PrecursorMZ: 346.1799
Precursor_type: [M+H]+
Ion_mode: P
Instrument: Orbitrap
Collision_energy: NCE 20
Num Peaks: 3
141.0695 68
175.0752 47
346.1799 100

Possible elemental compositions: C23H23NO2 (-0.7 ppm), C13H29FNO6P (+2.8 ppm), C16H20FN7O (+3.7 ppm), C12H25F2N3O6 (+4.3 ppm), C11H26F2N5O3P (-4.4 ppm); 23 CHNOPSFCl formulas within 5 ppm
Write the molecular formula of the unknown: C23H23NO2
RDB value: 13
Detected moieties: amide; benzene ring
Structure, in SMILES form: CN(Cc1cccc2ccccc12)C(=O)c1ccc2c(c1)CC(C)(C)O2
